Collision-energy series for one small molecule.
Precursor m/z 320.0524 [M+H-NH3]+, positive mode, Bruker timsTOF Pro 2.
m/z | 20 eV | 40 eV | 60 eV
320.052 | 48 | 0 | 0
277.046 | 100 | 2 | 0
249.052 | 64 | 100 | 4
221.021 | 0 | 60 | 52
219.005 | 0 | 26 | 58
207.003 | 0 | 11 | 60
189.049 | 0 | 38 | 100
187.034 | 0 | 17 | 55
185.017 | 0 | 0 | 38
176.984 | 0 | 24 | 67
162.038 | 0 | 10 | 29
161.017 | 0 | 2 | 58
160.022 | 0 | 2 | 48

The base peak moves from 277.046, C13H13N2OS2+, at the lowest energy to 189.049, C10H9N2S+, at the highest.
Candidate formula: C14H16N4O2S2. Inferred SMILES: CC(Sc1ncnc2sc3c(c12)CCCC3)C(=O)NC(N)=O.
